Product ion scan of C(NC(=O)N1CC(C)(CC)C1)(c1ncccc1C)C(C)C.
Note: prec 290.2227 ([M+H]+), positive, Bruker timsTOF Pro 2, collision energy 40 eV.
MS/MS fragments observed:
moz=148.113; ab=100 / moz=191.119; ab=8 / moz=107.073; ab=7 / moz=106.066; ab=7 / moz=133.089; ab=4 / moz=118.065; ab=3 /
moz=100.112; ab=2 / moz=148.064; ab=2
Ion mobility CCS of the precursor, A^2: 172.8
